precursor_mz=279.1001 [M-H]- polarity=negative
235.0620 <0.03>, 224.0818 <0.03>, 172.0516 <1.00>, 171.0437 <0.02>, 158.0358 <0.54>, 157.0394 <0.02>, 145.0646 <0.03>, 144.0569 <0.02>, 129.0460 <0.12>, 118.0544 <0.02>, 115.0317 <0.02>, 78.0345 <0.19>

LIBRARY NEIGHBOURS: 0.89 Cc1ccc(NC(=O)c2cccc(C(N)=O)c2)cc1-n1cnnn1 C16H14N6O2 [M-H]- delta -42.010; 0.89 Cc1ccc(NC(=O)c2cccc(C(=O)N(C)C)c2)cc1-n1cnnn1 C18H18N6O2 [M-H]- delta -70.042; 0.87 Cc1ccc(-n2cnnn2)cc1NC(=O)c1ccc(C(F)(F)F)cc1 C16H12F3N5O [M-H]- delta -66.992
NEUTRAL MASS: 280.1073
CANDIDATE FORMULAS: C14H12N6O (+0.4 ppm), C12H22FO2PS (+4.1 ppm), C6H16F4N6S (-7.0 ppm); 29 CHNOPSFCl formulas within 10 ppm
FORMULA: C14H12N6O
FRAGMENTS: 78.0345 C5H4N-
GROUPS: amide; benzene ring; pyridine
SMILES: Cc1ccc(NC(=O)c2ccncc2)cc1-n1cnnn1
NAME: N-[4-methyl-3-(1H-1,2,3,4-tetrazol-1-yl)phenyl]pyridine-4-carboxamide
INSTRUMENT: Bruker timsTOF Pro 2
COLLISION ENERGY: 40 eV
CCS: 165.9
